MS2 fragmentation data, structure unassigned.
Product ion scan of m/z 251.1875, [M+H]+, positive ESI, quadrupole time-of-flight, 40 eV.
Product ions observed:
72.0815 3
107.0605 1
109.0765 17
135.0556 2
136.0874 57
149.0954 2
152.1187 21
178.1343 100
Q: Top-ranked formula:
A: C13H22N4O
Q: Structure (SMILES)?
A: CCCN1CCc2c(cnn2C)C1C(=O)N(C)C
